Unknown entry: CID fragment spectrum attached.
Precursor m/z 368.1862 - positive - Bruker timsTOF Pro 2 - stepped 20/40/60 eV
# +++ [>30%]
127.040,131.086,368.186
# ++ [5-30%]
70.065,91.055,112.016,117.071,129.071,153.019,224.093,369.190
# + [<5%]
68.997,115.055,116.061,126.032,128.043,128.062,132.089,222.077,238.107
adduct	[M+H]+
formula	C22H25NO4
smiles	O=C(c1cc(=O)c(OC)co1)N1CCCC1CC1CCCc2ccccc21
